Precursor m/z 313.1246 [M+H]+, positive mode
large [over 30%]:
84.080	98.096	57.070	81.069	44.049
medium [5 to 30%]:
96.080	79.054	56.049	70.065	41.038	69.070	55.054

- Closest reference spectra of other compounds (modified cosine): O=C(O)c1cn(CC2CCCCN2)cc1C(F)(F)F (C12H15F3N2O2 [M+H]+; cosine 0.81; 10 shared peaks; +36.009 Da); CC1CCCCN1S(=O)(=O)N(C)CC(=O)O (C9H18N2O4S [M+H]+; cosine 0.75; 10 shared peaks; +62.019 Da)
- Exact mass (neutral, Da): 312.1177
- What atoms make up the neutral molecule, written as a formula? C11H24N2O4S2
- Which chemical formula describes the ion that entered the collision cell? C11H25N2O4S2+
- What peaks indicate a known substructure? 84.080 = tetrahydropyridinium (piperidine type), 57.070 = butyl cation
- Present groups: sulfonamide; piperidine
- Annotation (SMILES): CCCCS(=O)(=O)N1CCCCC1CNS(C)(=O)=O
- Instrument: Orbitrap ID-X
- Energy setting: NCE 60%
